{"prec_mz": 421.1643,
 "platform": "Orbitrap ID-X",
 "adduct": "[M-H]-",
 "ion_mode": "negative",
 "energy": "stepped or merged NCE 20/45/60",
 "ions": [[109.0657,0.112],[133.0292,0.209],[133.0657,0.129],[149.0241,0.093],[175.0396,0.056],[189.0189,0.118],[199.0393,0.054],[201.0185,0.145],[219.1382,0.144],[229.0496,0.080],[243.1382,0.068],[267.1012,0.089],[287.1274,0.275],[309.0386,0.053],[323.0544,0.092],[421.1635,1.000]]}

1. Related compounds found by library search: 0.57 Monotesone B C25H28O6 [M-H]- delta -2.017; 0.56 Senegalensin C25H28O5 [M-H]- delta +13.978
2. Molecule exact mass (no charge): 422.1729
3. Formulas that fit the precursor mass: C16H32ClFO9 (-0.7 ppm), C20H33Cl2FN2S (-2.3 ppm), C25H26O6 (-3.2 ppm), C16H28FN4O6P (-3.5 ppm), C14H32Cl2N4O6 (+4.0 ppm); 84 CHNOPSFCl formulas within 5 ppm
4. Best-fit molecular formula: C25H26O6
5. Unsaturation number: 13
6. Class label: Isoflavonoids / Isoflavans
7. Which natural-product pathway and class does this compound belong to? Shikimates and Phenylpropanoids; Isoflavonoids; Isoflavones
8. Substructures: phenol, benzene ring, prenyl
9. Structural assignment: CC(C)=CCc1c(O)c(CC=C(C)C)c2occ(-c3ccc(O)cc3O)c(=O)c2c1O
10. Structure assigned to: 8-prenylluteone
